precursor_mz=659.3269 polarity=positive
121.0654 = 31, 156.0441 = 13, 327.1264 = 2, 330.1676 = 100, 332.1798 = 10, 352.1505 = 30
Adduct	[2M+H]+
Formula	C17H22F3NO2
Fragments	330.1676 C17H23F3NO2+, 156.0441 C10H6NO+
Smiles	C(=O)(NCC1CCCC(C(F)(F)F)C1)C(C)c1cccc(O)c1
Instrument	Bruker timsTOF Pro 2
Collision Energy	stepped 20/40/60 eV
Ccs	239.8
